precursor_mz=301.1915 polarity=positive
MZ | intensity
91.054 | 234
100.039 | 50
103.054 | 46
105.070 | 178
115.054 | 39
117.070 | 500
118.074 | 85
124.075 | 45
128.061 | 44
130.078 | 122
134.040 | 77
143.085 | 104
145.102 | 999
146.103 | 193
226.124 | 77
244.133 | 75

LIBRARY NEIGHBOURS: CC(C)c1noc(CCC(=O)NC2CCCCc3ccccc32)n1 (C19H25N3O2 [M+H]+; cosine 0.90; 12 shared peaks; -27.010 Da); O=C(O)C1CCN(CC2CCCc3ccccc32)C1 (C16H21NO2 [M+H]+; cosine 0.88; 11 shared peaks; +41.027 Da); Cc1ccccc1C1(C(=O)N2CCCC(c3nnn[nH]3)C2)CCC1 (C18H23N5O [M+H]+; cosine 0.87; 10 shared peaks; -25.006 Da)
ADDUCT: [M+H]+
NEUTRAL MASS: 300.1838
FORMULA: C18H24N2O2
SMILES: CC1(C)NC(=O)CC1C(=O)N1CCCC1(C)c1ccccc1
INSTRUMENT: Bruker timsTOF Pro 2
COLLISION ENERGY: 40 eV
CCS: 166.9
